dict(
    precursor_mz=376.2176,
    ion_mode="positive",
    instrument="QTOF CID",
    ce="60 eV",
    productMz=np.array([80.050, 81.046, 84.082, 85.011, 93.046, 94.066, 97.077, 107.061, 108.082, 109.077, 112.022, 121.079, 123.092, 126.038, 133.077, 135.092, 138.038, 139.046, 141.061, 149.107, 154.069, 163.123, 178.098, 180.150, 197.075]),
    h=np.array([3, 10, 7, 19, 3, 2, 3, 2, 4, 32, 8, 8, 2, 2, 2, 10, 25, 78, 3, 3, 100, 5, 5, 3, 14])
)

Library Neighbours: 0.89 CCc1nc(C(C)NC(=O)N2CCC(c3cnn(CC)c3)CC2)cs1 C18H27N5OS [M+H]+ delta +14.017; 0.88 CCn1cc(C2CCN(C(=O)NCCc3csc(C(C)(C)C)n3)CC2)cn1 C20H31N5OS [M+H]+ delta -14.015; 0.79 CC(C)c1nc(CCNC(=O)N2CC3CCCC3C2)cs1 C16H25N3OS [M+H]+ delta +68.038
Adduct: [M+H]+
Formula: C19H29N5OS
Fragments: 197.075 C9H13N2OS+, 154.069 C8H12NS+, 139.046 C7H9NS+, 138.038 C7H8NS+, 109.077 C6H9N2+
Groups: urea, piperidine, pyrazole, thiazole
Smiles: CCn1cc(C2CCN(C(=O)NCCc3csc(C(C)C)n3)CC2)cn1
